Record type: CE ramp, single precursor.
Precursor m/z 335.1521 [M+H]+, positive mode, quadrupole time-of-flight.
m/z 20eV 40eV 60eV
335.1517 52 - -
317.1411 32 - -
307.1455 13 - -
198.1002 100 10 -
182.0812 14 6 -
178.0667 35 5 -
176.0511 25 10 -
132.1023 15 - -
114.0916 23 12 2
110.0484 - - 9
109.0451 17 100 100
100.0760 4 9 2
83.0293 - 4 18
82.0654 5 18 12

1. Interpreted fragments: 317.1411 C16H18FN4O2+; 132.1023 C6H14NO2+; 114.0916 C6H12NO+; 109.0451 C7H6F+; 82.0654 C5H8N+
2. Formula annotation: C16H19FN4O3
3. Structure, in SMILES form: n1nn(Cc2cccc(F)c2)cc1C(=O)N1CC(OC)CC1CO
4. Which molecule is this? [(2S,4S)-1-{1-[(3-fluorophenyl)methyl]-1H-1,2,3-triazole-4-carbonyl}-4-methoxypyrrolidin-2-yl]methanol
